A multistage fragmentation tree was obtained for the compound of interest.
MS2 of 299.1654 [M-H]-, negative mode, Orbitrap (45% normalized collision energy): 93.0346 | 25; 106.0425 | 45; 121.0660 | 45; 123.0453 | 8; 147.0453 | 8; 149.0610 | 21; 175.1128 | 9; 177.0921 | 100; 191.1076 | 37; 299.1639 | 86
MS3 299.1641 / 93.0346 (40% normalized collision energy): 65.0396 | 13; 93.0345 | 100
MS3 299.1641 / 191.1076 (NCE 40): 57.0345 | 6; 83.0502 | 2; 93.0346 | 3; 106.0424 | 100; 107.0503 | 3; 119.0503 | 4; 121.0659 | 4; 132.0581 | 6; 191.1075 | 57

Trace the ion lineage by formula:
C19H23O3-, minus C13H18O2 gives C6H5O-
C19H23O3-, minus C7H8O gives C12H15O2-
formula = C19H24O3
np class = Shikimates and Phenylpropanoids / Diarylheptanoids
name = (+)-Centrolobol
smiles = Oc1ccc(CCCCC(O)CCc2ccc(O)cc2)cc1
